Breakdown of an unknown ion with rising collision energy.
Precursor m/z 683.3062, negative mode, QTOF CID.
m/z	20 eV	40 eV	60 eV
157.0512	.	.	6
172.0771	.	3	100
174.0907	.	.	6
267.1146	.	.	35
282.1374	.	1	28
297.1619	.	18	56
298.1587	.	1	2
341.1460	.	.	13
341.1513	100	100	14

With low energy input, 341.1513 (C19H21N2O4-) is the prominent product ion; with high energy input, 172.0771 (C11H10NO-) is.
Adduct	[2M-H]-
Formula	C19H22N2O4
Smiles	COc1ccc2nc(C)c(C(=O)NC3(C(=O)O)CCCCC3)cc2c1
